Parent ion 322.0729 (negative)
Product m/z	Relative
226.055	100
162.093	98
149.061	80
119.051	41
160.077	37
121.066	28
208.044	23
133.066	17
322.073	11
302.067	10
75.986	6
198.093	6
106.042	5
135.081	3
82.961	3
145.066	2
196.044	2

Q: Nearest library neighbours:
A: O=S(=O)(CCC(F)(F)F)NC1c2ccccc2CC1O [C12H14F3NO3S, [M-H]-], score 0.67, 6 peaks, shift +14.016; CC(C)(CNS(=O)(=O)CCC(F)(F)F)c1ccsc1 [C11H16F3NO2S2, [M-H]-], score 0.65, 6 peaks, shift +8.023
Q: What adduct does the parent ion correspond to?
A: [M-H]-
Q: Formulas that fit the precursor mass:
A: C13H16F3NO3S (-0.4 ppm), C11H10F5N5O (-1.2 ppm), C11H11ClFN9 (-2.5 ppm), C18H14ClN3O (-7.3 ppm), C10H16Cl2FN7 (-8.2 ppm); 67 CHNOPSFCl formulas within 10 ppm
Q: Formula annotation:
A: C13H16F3NO3S
Q: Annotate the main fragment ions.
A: 226.055 C10H12NO3S-, 162.093 C10H12NO-, 119.051 C8H7O-
Q: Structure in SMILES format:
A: c1cccc2c1C(C)C(CNS(=O)(=O)CCC(F)(F)F)O2
Q: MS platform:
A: Bruker timsTOF Pro 2
Q: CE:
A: stepped 20/40/60 eV
Q: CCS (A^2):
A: 169.4
